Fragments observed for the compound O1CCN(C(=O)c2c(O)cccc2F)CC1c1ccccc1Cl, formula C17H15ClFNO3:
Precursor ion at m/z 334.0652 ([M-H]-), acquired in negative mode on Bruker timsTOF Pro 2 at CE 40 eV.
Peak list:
110.018[7]|111.025[100] (C6H4FO-)|124.034[12]|138.015[5]|150.038[11] (C8H5FNO-)|152.016[5] (C7H3FNO2-)|153.013[25]|159.030[4]|174.059[5]|180.047[10] (C9H7FNO2-)|202.052[3] (C11H8NO3-)
Ion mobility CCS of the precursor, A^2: 249.1
